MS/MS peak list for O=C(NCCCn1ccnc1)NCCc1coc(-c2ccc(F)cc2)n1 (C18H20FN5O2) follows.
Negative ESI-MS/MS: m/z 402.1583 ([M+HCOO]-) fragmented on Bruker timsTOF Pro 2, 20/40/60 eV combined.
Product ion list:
67.030, 12
90.035, 3
167.093, 62
206.083, 2
356.153, 100
361.139, 9
361.147, 6
402.159, 45
